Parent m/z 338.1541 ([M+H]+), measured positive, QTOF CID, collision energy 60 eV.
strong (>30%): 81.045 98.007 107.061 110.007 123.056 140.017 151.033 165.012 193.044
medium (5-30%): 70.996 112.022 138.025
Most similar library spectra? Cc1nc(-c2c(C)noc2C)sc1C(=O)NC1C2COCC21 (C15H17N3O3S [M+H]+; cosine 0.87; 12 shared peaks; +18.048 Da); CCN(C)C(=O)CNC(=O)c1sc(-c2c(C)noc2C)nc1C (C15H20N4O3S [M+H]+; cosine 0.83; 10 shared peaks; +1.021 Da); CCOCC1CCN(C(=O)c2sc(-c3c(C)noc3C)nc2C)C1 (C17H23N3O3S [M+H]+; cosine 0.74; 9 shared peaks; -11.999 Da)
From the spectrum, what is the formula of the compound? C16H23N3O3S
SMILES: CCC(C)(CNC(=O)c1sc(-c2c(C)noc2C)nc1C)OC
